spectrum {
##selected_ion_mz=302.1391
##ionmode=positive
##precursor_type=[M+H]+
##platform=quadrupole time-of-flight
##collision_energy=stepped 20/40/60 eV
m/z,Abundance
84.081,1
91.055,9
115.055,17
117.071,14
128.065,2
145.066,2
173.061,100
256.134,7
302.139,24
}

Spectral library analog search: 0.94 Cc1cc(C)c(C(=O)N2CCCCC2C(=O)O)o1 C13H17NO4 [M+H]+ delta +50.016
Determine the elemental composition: C17H19NO4
Note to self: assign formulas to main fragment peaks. 256.134 C16H18NO2+, 173.061 C11H9O2+, 117.071 C9H9+, 115.055 C9H7+
Canonical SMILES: Cc1c(C(=O)N2CCC(C)(C(=O)O)C2)oc2c(C)cccc12
Which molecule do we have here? 1-(3,7-dimethyl-1-benzofuran-2-carbonyl)-3-methylpyrrolidine-3-carboxylic acid
